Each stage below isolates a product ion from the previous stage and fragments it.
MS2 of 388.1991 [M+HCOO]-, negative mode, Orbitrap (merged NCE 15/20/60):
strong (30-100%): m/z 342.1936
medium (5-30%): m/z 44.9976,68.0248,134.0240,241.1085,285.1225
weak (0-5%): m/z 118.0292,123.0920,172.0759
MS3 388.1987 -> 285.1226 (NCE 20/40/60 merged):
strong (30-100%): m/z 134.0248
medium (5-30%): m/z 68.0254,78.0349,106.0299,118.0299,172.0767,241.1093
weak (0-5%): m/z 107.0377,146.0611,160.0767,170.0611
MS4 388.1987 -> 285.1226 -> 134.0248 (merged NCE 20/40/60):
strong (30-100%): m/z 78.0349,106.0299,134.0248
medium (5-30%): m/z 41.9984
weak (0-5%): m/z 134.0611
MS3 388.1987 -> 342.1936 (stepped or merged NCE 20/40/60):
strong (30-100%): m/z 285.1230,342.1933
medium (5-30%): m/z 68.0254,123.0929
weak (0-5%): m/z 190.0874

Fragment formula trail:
C19H26N5O4- -(CH2O2)-> C18H24N5O2-
Formula: C18H25N5O2
Smiles: CCCCOc1ccc(NC(=O)N2CCC(n3ccnn3)CC2)cc1
Name: N-(4-butoxyphenyl)-4-(1H-1,2,3-triazol-1-yl)piperidine-1-carboxamide
